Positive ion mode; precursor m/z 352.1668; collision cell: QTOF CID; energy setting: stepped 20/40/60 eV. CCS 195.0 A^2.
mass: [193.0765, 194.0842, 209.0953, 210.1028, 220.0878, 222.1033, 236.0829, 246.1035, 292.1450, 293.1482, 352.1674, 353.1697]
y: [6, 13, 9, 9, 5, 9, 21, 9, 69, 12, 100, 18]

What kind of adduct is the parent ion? [M+H]+. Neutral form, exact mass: 351.1583. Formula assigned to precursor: C20H22N3O3+. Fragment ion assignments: 292.1450 C18H18N3O+, 236.0829 C14H10N3O+, 222.1033 C14H12N3+, 210.1028 C13H12N3+, 194.0842 C13H10N2+. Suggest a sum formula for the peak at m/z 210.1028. C13H12N3+. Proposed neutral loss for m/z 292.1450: C2H4O2. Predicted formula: C20H21N3O3. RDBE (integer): 12. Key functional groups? amide, methoxy, benzene ring, imidazole. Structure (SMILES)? COC(C(=O)Nc1ccc2[nH]c(-c3ccccc3)nc2c1)C1CCOC1.
